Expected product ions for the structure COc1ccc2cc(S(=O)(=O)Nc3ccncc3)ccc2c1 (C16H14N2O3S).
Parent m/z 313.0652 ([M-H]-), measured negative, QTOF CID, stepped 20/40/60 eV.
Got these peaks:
above 30% of base peak:
234.081,313.065
5-30%:
142.043,158.037,207.070,232.065,233.073,298.043
below 5%:
92.038,93.047,204.069,205.076,206.062
